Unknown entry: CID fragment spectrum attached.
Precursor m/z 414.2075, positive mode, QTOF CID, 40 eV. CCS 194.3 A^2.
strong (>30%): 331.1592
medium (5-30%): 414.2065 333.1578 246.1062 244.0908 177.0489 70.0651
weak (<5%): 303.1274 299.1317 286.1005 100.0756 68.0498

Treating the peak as [M+H]+ leaves a neutral of 414.2075 - 1.0073 = 413.2002 Da.
Elemental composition C20H27N7OS (+1.1 ppm, RDBE 11), picked from 86 formulas within 10 ppm.
Key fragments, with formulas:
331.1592 C17H23N4OS+, loss of C3H5N3
246.1062 C13H16N3S+, loss of C7H12N4O
244.0908 C13H14N3S+, loss of C7H14N4O
177.0489 C9H9N2S+, loss of C11H19N5O
70.0651 C4H8N+, loss of C16H20N6OS; pyrrolinium (proline/pyrrolidine immonium)
Q: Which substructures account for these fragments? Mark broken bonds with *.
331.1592 *C1CCCN1c1nc(CN2CCOCC2)nc2sc(C)c(C)c12
246.1062 *Cc1nc(N2CCCC2*)c2c(C)c(C)sc2n1
244.0908 *Cc1nc(N2CCCC2*)c2c(C)c(C)sc2n1
177.0489 *Cc1nc(*)c2c(C)c(C)sc2n1
In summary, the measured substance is Cc1sc2nc(CN3CCOCC3)nc(N3CCCC3c3nncn3C)c2c1C, of composition C20H27N7OS.
